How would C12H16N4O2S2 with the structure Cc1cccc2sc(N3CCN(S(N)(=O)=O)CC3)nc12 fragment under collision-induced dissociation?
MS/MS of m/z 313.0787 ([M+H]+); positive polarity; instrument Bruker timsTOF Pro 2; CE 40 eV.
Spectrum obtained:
m=150.038;h=14|m=164.047;h=11|m=165.049;h=22|m=177.049;h=36|m=191.064;h=95|m=205.075;h=3
m=217.080;h=8|m=234.107;h=100
CCS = 167.7
